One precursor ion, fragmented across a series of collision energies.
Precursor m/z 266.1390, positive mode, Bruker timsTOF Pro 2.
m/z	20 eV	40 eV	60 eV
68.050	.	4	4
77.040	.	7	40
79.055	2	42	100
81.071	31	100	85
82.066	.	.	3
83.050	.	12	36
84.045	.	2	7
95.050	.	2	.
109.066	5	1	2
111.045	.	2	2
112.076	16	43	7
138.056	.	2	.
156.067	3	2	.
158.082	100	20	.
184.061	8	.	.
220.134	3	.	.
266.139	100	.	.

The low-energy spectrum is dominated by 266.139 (C14H20NO4+), the high-energy spectrum by 79.055 (C6H7+).
Note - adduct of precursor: [M+H]+
Key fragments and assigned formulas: 158.082 C7H12NO3+, 112.076 C6H10NO+, 83.050 C5H7O+, 81.071 C6H9+, 79.055 C6H7+, 77.040 C6H5+
What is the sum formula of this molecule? C14H19NO4
Structure, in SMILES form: O=C(C1CC2CC2C1)N1CC2CCOC2(C(=O)O)C1
